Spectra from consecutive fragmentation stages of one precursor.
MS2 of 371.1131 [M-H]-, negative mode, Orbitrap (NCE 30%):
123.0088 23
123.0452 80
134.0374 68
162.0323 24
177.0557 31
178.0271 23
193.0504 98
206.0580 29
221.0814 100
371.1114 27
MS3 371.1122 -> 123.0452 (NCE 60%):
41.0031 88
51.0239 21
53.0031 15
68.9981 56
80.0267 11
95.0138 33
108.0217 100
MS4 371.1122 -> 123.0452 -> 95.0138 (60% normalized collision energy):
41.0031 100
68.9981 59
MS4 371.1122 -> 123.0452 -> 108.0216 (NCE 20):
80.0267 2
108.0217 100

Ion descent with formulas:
C20H19O7- -(C13H12O5)-> C7H7O2- -(C2H4)-> C5H3O2-
C20H19O7- -(C13H12O5)-> C7H7O2- -(CH3)-> C6H4O2-
FORMULA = C20H20O7
CLASS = Lignans, neolignans and related compounds / Dibenzylbutane lignans
SMILES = COc1cc(C(=O)C2(C)OC2(C)C(=O)c2ccc(O)c(OC)c2)ccc1O
